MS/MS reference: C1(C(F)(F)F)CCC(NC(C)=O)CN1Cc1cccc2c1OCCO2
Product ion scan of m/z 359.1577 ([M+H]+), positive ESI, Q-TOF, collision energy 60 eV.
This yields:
65.0388	3	C5H5+
77.0387	54	C6H5+
91.0544	24	C7H7+
93.0338	4	C6H5O+
93.0701	16	C7H9+
103.0544	22	C8H7+
105.0337	34	C7H5O+
107.0495	8	C7H7O+
121.0651	12	C8H9O+
123.0444	6	C7H7O2+
131.0493	5	C9H7O+
134.0364	3	C8H6O2+
149.0601	100	C9H9O2+
CCS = 170.8
